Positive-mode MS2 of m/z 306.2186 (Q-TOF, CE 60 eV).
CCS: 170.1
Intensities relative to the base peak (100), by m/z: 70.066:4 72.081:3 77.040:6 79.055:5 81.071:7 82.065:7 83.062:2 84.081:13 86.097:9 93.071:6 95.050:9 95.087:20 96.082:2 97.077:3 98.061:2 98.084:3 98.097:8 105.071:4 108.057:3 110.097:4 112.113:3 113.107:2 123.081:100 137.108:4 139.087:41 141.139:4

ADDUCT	[M+H]+
PRECURSOR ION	C17H28N3O2+
FORMULA	C17H27N3O2
RDBE	6
GROUPS	tertiary amine; urea; furan
SMILES	Cc1cc(C(C)NC(=O)N2CCCN(C3CC3)CC2)c(C)o1
